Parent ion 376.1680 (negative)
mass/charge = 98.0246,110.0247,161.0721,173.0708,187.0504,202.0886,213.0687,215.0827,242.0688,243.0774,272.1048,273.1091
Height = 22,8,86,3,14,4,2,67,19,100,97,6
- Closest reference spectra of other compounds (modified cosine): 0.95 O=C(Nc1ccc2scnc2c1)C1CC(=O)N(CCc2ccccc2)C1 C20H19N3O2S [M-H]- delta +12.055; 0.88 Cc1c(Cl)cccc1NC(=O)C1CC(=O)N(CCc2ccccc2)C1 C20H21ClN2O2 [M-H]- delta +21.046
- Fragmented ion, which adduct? [M-H]-
- Exact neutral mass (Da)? 377.1739
- Which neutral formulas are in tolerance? C19H24FN3O4 (+0.5 ppm), C22H23N3O3 (+3.5 ppm), C17H21F2N7O (-6.1 ppm), C17H32ClN3S2 (+7.0 ppm), C16H28ClN3O5 (+9.4 ppm); 71 CHNOPSFCl formulas within 10 ppm
- Suggest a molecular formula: C22H23N3O3
- Exercise: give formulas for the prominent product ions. 272.1048 C14H14N3O3-, 243.0774 C13H11N2O3-, 215.0827 C12H11N2O2-, 202.0886 C12H12NO2-, 187.0504 C10H7N2O2-, 161.0721 C9H9N2O-, 110.0247 C5H4NO2-, 98.0246 C4H4NO2-
- Structure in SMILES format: O=C1CCc2cc(NC(=O)C3CC(=O)N(CCc4ccccc4)C3)ccc2N1
- Instrument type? Bruker timsTOF Pro 2
- Collision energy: 40 eV
- CCS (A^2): 201.3
